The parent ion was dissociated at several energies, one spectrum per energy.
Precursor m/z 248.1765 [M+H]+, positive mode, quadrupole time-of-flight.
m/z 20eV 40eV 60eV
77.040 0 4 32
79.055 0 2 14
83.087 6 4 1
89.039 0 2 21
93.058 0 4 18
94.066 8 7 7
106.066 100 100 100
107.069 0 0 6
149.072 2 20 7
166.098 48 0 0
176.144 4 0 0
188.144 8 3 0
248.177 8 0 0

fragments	166.098 C8H12N3O+, 149.072 C8H9N2O+, 106.066 C7H8N+, 93.058 C6H7N+, 89.039 C7H5+, 79.055 C6H7+, 77.040 C6H5+
formula	C14H21N3O
smiles	NC(=O)NCc1ccc(NC2CCCCC2)cc1
name	{[4-(cyclohexylamino)phenyl]methyl}urea
